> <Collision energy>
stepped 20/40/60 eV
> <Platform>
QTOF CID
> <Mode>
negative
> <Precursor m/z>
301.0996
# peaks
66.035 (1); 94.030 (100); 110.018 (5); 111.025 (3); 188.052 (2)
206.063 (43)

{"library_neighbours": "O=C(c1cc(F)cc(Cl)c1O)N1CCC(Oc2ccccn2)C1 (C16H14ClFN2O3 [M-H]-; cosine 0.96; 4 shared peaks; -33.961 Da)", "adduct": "[M-H]-", "neutral_mass": "302.1067", "formula": "C16H15FN2O3", "precursor_ion": "C16H14FN2O3-", "smiles": "O=C(c1ccc(F)cc1O)N1CCC(Oc2cccnc2)C1"}
